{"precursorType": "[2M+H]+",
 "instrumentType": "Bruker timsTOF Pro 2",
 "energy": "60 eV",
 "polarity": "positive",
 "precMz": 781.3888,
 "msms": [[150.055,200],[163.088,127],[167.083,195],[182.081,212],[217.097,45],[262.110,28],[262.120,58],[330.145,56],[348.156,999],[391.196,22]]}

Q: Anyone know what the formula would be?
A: C19H26N4O5
Q: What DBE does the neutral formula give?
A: 9
Q: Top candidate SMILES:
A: C1(C(=O)N2CC(O)(CNC(=O)c3oc(C4CC4)nc3C)C2)CCC(=O)N(C)C1
